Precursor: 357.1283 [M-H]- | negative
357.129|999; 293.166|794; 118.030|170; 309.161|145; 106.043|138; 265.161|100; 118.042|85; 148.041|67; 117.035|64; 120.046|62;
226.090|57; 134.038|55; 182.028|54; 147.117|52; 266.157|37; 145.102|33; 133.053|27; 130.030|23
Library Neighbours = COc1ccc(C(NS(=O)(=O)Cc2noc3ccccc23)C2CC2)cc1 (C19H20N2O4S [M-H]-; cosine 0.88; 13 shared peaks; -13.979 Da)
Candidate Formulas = C19H22N2O3S (+1.3 ppm), C10H19N10O3P (-6.5 ppm), C10H21F2N6O4P (+7.2 ppm), C17H21F3N2OS (+8.1 ppm), C11H23FN4O6S (+9.3 ppm); 92 CHNOPSFCl formulas within 10 ppm
Formula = C19H22N2O3S
Groups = sulfonamide; benzene ring
Name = 1-(1,2-benzoxazol-3-yl)-N-[2-methyl-1-(2-methylphenyl)propyl]methanesulfonamide
Smiles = c1ccc2onc(CS(=O)(=O)NC(c3ccccc3C)C(C)C)c2c1
Instrument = Bruker timsTOF Pro 2
Collision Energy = 20 eV
Ccs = 180.6
